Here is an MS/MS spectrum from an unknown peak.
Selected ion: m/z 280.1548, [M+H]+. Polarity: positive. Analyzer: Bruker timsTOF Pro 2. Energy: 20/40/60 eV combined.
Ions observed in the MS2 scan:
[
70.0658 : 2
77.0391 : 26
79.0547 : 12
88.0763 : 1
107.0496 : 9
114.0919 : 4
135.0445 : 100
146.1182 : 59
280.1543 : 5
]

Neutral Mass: 279.1471
Precursor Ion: C15H22NO4+
Formula: C15H21NO4
Smiles: COCC1CN(C(=O)c2cccc(C)c2O)CC(C)O1
